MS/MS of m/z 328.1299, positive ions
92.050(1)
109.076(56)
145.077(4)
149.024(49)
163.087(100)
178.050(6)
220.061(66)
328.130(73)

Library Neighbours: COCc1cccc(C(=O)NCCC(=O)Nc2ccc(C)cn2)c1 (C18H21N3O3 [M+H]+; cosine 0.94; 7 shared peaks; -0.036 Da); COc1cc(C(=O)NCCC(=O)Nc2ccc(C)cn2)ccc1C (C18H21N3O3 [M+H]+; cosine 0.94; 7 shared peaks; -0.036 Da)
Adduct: [M+H]+
Neutral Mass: 327.1219
Candidate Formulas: C17H17N3O4 (+2.2 ppm), C9H21N5O6S (+4.2 ppm), C13H21F3NO3P (+4.6 ppm), C10H22N3O7P (+9.4 ppm); 50 CHNOPSFCl formulas within 10 ppm
Formula: C17H17N3O4
Groups: amide, benzene ring, pyridine
Smiles: Cc1cccc(NC(=O)CCNC(=O)c2ccc3c(c2)OCO3)n1
Instrument: Bruker timsTOF Pro 2
Collision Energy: 20 eV
Ccs: 179.3
